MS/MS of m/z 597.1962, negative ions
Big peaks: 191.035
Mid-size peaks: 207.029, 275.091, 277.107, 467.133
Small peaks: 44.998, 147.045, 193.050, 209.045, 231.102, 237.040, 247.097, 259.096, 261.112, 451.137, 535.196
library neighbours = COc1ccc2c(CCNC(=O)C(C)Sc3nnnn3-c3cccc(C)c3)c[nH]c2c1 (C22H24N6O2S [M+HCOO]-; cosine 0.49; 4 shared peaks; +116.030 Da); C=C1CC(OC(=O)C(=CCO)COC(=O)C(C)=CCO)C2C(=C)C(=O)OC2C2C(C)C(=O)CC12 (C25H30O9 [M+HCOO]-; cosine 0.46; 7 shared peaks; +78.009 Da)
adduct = [M+HCOO]-
formula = C30H32O10
fragments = 467.133 C25H23O9-, 277.107 C15H17O5-, 275.091 C15H15O5-, 193.050 C10H9O4-, 191.035 C10H7O4-
rdbe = 15
instrument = Orbitrap ID-X
collision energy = 15% (normalized)
